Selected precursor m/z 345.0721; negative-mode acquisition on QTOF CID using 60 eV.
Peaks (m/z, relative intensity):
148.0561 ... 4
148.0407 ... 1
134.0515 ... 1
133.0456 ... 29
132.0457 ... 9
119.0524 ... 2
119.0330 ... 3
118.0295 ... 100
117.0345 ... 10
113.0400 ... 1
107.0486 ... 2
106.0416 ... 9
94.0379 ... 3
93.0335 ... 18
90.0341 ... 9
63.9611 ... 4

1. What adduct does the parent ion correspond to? [M-H]-
2. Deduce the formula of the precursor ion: C17H14FN2O3S-
3. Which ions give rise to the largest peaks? 148.0561 C9H7FN-; 133.0456 C9H6F-; 132.0457 C8H6NO-; 118.0295 C7H4NO-; 117.0345 C8H5O-; 90.0341 C6H4N-; 63.9611 O2S-
4. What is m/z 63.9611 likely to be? O2S-
5. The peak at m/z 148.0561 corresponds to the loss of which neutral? C8H7NO3S
6. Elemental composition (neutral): C17H15FN2O3S
7. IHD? 11
8. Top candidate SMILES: O=S(=O)(Cc1noc2ccccc12)NC1CCc2ccc(F)cc21
